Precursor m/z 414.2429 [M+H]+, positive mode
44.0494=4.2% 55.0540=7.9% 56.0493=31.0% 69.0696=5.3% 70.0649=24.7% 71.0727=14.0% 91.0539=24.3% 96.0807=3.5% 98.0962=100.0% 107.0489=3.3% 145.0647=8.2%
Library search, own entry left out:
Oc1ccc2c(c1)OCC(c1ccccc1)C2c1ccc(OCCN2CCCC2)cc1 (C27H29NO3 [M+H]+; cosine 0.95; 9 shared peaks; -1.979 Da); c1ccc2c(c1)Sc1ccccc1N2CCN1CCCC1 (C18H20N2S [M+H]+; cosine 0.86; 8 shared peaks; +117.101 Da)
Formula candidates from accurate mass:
C28H31NO2 (+0.3 ppm), C21H31N7S (-1.3 ppm), C23H31F4NO (+3.5 ppm), C16H35N3O9 (-4.1 ppm), C19H38Cl2FN3O (-4.8 ppm); 34 CHNOPSFCl formulas within 5 ppm
Best-fit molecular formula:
C28H31NO2
Structural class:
Naphthalenes / Phenylnaphthalenes
What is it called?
Lasofoxifene
Can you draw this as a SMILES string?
Oc1ccc2c(c1)CCC(c1ccccc1)C2c1ccc(OCCN2CCCC2)cc1
Instrument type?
Orbitrap ID-X
CE:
NCE 60%
